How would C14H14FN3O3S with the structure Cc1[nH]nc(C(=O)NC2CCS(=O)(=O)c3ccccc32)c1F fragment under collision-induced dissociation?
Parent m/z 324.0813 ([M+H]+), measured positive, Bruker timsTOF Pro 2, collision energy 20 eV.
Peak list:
pk 144.057 100; pk 127.031 49; pk 181.032 26; pk 324.082 14; pk 135.026 6; pk 117.070 5; pk 151.021 4; pk 116.063 3
